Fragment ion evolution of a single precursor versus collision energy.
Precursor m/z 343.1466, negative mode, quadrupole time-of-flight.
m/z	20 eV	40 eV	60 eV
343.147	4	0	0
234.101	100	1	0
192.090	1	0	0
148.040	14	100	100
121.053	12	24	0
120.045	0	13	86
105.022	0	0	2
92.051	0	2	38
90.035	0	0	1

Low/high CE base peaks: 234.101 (C12H14N2O3-) / 148.040 (C8H6NO2-).
Question: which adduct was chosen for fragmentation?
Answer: [M-H]-
Question: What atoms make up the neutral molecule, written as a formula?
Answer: C19H21FN2O3
Question: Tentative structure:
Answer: CC(=O)NC(C)C(=O)Nc1ccc(OCc2cccc(F)c2)cc1C
